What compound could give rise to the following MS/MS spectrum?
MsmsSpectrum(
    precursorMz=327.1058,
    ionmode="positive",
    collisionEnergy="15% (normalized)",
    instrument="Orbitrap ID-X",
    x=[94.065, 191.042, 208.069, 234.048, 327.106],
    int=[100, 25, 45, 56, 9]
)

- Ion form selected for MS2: [M+H]+
- Which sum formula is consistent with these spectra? C14H13F3N4O2
- Proposed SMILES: C(CNC(=O)Nc1ccccc1)n1nc(C(F)(F)F)ccc1=O
